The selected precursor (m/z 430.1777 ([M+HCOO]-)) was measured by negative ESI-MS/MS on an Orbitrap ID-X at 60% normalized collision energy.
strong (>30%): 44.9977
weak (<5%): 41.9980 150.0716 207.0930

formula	C21H24FN3O3
smiles	Fc1ccc(N2CC(CNC(=O)NCCc3ccc(OC)cc3)CC2=O)cc1
